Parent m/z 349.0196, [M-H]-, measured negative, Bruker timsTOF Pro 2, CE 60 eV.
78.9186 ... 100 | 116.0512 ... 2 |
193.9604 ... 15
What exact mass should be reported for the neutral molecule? 350.0266
Provide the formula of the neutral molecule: C15H15BrN2O3
Exercise: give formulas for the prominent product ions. 193.9604 C8H5BrN-, 78.9186 Br-
Functional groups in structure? carboxylic acid, amide, benzene ring, indole, pyrrolidine, aryl bromide
Structure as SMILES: CC1(C(=O)O)CCN(C(=O)c2[nH]c3ccccc3c2Br)C1
